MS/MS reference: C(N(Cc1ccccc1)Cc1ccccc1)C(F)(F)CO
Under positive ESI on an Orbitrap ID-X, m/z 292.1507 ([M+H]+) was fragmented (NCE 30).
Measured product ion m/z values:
# mz|RelativeIntensity [%]|label
200.088|5|C10H12F2NO+
181.101|8|C14H13+
124.056|3|C4H8F2NO+
91.054|100|C7H7+
